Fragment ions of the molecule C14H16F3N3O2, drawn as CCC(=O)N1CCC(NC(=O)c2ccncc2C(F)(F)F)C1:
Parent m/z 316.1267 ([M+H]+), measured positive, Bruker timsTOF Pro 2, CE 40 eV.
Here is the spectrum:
data = [(70.0661, 0.25, "C4H8N+"), (146.0225, 0.24), (172.0514, 0.05), (174.0172, 0.97, "C7H3F3NO+"), (187.0486, 0.08, "C8H6F3N2+"), (231.0749, 0.05, "C10H10F3N2O+"), (243.0747, 0.11, "C11H10F3N2O+"), (260.1014, 1.00, "C11H13F3N3O+")]
